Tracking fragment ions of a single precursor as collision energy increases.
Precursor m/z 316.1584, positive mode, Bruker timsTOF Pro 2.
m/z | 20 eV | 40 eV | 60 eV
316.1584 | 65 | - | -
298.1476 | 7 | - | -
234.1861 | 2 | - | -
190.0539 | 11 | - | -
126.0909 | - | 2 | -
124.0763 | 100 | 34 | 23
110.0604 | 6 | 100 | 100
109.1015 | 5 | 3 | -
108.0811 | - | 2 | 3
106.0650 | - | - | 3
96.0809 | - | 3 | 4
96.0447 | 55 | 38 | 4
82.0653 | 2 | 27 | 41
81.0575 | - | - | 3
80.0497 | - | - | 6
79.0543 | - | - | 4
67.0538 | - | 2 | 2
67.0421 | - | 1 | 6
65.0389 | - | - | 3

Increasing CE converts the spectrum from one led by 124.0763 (C7H10NO+) to one led by 110.0604 (C6H8NO+).
What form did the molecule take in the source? [M+H]+
Which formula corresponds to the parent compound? C15H25NO4S
Structural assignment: CCc1noc(C)c1CS(=O)(=O)CC1(O)CCC(C)CC1
